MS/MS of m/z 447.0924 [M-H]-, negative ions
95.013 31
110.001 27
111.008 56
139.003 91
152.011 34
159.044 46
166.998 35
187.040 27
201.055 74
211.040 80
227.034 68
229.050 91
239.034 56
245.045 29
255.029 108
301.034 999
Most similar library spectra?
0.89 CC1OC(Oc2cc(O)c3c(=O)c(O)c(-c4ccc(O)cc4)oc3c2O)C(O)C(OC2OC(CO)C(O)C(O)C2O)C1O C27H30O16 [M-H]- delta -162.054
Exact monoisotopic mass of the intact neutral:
448.1006
Molecular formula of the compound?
C21H20O11
What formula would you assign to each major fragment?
301.034 C15H9O7-; 255.029 C14H7O5-; 239.034 C14H7O4-; 111.008 C5H3O3-; 95.013 C5H3O2-
Natural-product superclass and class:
Shikimates and Phenylpropanoids > Flavonoids
Compound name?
Rhodionin
Can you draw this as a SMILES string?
c12oc(-c3ccc(O)cc3)c(O)c(=O)c1c(O)cc(OC1OC(C)C(O)C(O)C1O)c2O
Has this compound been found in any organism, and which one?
Rhodiola rosea, Rhodiola crenulata, Rhodiola sachalinensis
Instrument:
Orbitrap ID-X
Collision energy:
60% (normalized)
